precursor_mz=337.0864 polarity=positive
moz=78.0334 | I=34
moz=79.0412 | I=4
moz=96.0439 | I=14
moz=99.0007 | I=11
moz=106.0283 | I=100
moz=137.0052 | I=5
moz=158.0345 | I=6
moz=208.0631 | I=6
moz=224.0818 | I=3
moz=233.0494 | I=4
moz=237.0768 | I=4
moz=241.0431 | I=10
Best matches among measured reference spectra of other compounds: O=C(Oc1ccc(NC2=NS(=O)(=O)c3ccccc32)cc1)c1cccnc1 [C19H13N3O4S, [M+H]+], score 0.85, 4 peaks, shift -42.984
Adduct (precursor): [M+H]+
Neutral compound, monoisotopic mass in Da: 336.0793
Which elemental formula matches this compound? C16H12N6OS
Q: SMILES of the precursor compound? Cc1nnc2sc(-c3cccc(NC(=O)c4cccnc4)c3)nn12
MS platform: Orbitrap ID-X
Which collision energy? NCE 60
